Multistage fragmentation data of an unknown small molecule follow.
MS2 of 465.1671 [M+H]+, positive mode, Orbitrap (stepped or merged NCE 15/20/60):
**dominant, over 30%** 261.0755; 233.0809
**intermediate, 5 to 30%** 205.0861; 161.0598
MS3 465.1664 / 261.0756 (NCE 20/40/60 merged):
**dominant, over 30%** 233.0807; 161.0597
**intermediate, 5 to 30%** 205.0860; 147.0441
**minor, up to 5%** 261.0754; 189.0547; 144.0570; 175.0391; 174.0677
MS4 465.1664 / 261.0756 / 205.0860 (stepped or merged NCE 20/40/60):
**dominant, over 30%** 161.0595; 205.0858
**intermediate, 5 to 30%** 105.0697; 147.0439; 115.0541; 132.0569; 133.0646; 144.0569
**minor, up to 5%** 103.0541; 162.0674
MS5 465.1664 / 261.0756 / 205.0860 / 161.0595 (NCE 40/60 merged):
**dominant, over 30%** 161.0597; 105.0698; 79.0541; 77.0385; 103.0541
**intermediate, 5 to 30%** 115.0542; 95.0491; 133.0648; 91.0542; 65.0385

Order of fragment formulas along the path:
C25H25N2O7+, minus C11H12N2O2 gives C14H13O5+, minus C2O2 gives C12H13O3+, minus C2H4O gives C10H9O2+
formula	C25H24N2O7
smiles	c1[nH]c2ccccc2c1CC(NC(=O)Cc1c(C)c2cc(OC)c(OC)cc2oc1=O)C(=O)O
